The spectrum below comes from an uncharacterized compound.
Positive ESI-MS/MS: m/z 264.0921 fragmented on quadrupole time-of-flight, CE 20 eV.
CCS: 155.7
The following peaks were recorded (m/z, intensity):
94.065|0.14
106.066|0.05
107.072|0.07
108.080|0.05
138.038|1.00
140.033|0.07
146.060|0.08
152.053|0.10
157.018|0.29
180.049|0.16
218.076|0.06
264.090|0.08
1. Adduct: [M+H]+
2. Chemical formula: C11H13N5OS
3. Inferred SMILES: c1(C)ccccc1NC(=O)CSc1nnnn1C
